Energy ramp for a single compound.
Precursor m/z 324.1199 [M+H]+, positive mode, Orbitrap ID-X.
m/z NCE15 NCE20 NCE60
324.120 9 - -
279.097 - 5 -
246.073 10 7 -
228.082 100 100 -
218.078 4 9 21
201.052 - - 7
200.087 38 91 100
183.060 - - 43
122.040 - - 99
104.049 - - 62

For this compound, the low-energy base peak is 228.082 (C14H11FNO+) and the high-energy base peak is 200.087 (C13H11FN+).
fragments	246.073 C14H10F2NO+; 228.082 C14H11FNO+; 218.078 C13H10F2N+; 200.087 C13H11FN+; 183.060 C13H8F+; 122.040 C7H5FN+; 104.049 C7H6N+
formula	C20H15F2NO
class	Benzenoids > Triphenyl compounds
smiles	NC(=O)C(c1ccccc1)(c1ccc(F)cc1)c1ccc(F)cc1
name	Senicapoc
